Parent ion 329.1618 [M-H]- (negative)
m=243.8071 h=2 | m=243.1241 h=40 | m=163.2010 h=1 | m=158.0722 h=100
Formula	C17H22N4O3
Fragments	243.1241 C13H15N4O-, 158.0722 C9H8N3-
Rdbe	9
Smiles	COC(=O)CCN(C(=O)c1cccc(-c2n[nH]c(C)n2)c1)C(C)C
Instrument	Bruker timsTOF Pro 2
Collision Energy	40 eV
Ccs	193.6
